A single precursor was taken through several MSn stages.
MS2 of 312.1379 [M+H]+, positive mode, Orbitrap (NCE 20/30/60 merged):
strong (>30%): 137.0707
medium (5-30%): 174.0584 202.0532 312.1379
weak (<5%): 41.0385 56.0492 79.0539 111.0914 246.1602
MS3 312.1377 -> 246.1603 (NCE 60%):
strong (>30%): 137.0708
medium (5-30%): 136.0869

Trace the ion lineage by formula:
C14H22N3O3S+ -(H2O2S)-> C14H20N3O+
Which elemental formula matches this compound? C14H21N3O3S
Output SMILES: C=CCN(C(=O)c1c(C)nn(C)c1C)C1CCS(=O)(=O)C1
